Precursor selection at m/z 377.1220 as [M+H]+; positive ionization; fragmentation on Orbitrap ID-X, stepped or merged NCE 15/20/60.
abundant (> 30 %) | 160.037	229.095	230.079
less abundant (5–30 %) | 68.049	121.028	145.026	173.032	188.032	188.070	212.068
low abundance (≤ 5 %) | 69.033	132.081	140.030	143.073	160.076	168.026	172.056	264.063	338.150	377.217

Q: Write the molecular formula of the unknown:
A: C18H15F3N4O2
Q: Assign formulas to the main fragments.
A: 230.079 C11H11F3NO+, 212.068 C11H9F3N+, 188.032 C8H5F3NO+, 160.037 C7H5F3N+, 145.026 C7H4F3+
Q: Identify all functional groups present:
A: amide, benzene ring, trifluoromethyl
Q: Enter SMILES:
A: O=C(CCCn1nnc2ccccc2c1=O)Nc1ccc(C(F)(F)F)cc1
